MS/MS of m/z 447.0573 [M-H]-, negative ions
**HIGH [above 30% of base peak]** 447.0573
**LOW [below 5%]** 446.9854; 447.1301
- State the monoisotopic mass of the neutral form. 448.0663
- Formula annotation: C20H16N8Se
- Instrument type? Orbitrap ID-X
- Collision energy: NCE 20%
